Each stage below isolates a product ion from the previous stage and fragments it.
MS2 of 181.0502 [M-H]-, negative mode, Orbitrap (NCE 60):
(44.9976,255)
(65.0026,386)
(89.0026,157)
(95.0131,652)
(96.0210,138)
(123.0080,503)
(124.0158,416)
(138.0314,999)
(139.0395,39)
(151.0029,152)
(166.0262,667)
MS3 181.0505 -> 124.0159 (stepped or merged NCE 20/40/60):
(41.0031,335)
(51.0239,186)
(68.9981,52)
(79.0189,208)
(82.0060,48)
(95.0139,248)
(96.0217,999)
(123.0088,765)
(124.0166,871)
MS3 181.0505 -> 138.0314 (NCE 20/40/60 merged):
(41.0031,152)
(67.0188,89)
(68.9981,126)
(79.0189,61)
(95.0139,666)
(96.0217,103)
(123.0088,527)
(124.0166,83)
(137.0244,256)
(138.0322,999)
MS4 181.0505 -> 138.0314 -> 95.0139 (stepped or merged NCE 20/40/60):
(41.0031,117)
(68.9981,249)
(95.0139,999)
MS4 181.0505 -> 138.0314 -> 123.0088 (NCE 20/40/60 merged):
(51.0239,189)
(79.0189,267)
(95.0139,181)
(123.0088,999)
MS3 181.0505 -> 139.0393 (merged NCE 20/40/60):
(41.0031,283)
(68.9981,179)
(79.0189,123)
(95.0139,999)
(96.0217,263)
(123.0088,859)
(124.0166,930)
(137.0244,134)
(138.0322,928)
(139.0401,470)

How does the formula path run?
C9H9O4- -(C3H5O)-> C6H4O3-
C9H9O4- -(C2H3O)-> C7H6O3- -(C2H3O)-> C5H3O2-
C9H9O4- -(C2H3O)-> C7H6O3- -(CH3)-> C6H3O3-
C9H9O4- -(C2H2O)-> C7H7O3-
Chemical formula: C9H10O4. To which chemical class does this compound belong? Organic oxygen compounds > Organooxygen compounds. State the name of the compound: 1-(2,4-Dihydroxy-6-methoxyphenyl)ethan-1-one. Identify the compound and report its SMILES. Oc1cc(O)c(C(C)=O)c(OC)c1. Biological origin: Tanacetum densum, Artemisia oliveriana and 1 more.
